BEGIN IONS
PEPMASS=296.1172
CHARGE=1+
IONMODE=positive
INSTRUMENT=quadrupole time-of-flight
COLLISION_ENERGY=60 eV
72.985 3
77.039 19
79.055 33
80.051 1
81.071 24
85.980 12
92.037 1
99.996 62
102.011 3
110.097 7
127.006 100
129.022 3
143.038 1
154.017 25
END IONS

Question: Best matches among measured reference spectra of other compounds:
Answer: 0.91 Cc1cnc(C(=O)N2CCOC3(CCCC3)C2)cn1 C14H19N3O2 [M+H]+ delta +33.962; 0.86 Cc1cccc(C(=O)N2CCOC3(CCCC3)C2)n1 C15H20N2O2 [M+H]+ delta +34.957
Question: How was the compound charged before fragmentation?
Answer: [M+H]+
Question: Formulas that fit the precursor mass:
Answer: C13H23Cl2NO2 (-2.2 ppm), C14H18ClN3O2 (+4.0 ppm), C9H18ClF4N3O (+8.4 ppm); 30 CHNOPSFCl formulas within 10 ppm
Question: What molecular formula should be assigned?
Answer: C14H18ClN3O2
Question: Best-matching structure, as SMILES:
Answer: Cc1ncc(Cl)c(C(=O)N2CCOC3(CCCC3)C2)n1
